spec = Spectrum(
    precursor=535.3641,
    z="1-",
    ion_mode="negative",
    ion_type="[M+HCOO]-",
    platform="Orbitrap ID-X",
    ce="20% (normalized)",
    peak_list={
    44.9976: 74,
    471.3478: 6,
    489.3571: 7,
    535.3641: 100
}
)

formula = C30H50O5
name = Alisol A
smiles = CC(CC(O)C(O)C(C)(C)O)C1=C2CC(O)C3C4(C)CCC(=O)C(C)(C)C4CCC3(C)C2(C)CC1
